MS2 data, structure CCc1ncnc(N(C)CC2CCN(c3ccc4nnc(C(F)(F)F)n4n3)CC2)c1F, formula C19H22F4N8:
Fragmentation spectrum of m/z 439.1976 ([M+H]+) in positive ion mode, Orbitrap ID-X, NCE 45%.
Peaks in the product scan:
	69.070 = 4
	156.093 = 4
	216.049 = 11
	230.065 = 6
	256.081 = 2
	264.106 = 12
	284.112 = 100
	369.195 = 3
	419.192 = 4
	439.198 = 7
